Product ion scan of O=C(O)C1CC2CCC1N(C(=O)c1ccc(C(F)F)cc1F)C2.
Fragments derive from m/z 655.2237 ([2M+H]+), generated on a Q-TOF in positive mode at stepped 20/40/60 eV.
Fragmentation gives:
93.0699 8 C7H9+
173.0208 18 C8H4F3O+
202.0477 5 C9H7F3NO+
282.1101 34 C15H15F3NO+
310.1052 23 C16H15F3NO2+
328.1158 100 C16H17F3NO3+
Ion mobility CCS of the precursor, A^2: 239.1
